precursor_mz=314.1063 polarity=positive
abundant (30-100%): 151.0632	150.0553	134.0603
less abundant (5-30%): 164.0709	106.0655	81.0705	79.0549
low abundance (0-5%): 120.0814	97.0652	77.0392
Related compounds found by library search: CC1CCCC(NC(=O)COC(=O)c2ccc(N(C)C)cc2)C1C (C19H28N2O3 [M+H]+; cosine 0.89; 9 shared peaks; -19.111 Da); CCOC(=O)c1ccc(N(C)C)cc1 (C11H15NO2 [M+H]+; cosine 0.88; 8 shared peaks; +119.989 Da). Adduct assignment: [M+H]+. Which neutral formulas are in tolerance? C14H19NO5S (+2.0 ppm), C16H16N3O2P (+3.2 ppm), C7H14ClF2N9O (+3.9 ppm), C15H20FNOS2 (+6.4 ppm), C13H22Cl2FNO2 (-6.8 ppm); 44 CHNOPSFCl formulas within 10 ppm. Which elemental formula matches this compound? C14H19NO5S. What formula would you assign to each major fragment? 151.0632 C8H9NO2+, 150.0553 C8H8NO2+, 134.0603 C8H8NO+, 106.0655 C7H8N+, 81.0705 C6H9+, 79.0549 C6H7+. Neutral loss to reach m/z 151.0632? C6H11O3S. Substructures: carboxylic acid, aniline nitrogen, sulfonamide, benzene ring. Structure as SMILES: CN(c1ccc(C(=O)O)cc1)S(=O)(=O)CC1CCCCO1. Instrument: Bruker timsTOF Pro 2. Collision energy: 40 eV. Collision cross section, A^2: 170.1.
